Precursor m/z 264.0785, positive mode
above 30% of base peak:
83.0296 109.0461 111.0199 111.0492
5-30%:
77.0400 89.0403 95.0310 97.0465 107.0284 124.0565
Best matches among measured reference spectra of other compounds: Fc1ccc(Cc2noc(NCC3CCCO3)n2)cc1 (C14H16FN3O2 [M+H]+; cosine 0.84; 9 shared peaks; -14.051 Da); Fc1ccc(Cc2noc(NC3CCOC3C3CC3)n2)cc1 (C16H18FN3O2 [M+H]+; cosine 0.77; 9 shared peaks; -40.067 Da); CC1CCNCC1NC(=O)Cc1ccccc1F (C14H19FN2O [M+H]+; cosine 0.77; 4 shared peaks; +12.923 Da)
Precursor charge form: [M+H]+
Formula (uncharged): C12H10FN3O3
Which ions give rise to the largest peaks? 111.0492 C6H6FN+; 109.0461 C7H6F+; 97.0465 C6H6F+
Best-matching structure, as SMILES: Fc1cc(C)cc(NC(=O)C(=O)Nc2ccon2)c1
Instrument: Bruker timsTOF Pro 2
Energy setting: 60 eV
Collision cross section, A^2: 162.2
